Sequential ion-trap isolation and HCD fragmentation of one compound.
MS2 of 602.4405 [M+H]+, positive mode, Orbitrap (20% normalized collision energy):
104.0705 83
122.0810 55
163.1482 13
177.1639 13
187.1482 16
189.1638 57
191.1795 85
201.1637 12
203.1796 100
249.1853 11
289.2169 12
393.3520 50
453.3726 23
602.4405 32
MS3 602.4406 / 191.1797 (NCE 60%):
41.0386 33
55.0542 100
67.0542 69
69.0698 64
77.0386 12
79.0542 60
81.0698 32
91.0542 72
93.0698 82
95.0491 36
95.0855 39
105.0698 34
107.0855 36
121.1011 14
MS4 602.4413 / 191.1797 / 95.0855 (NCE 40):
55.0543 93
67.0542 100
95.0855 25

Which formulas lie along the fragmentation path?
C36H60NO6+, minus C22H37NO6 gives C14H23+, minus C7H12 gives C7H11+
Question: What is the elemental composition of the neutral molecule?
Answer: C36H59NO6
Question: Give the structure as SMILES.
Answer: C=C(C)C1CCC2(C(=O)OCC(N)(CO)CO)CCC3(C)C(CCC4C5(C)CCC(OC(C)=O)C(C)(C)C5CCC43C)C12
